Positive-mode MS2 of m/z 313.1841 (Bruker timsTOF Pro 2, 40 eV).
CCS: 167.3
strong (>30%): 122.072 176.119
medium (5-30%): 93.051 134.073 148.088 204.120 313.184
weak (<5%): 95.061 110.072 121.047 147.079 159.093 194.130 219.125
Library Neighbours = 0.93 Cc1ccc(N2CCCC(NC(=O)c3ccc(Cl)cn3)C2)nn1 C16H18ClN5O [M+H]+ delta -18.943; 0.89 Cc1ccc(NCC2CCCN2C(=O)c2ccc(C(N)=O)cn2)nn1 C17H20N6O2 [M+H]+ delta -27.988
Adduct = [M+H]+
Neutral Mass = 312.1762
Candidate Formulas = C10H28N6OS2 (+0.7 ppm), C15H22F2N4O (+2.1 ppm), C13H27F2N2O2P (-3.2 ppm), C13H28O8 (-5.1 ppm), C8H19F3N10 (+7.0 ppm); 23 CHNOPSFCl formulas within 10 ppm
Formula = C15H22F2N4O
Precursor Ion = C15H23F2N4O+
Fragments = 204.120 C10H16F2NO+, 93.051 C4H7F2+
Smiles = Cc1ccc(N2CCCC(NC(=O)C(C)(C)C(F)F)C2)nn1
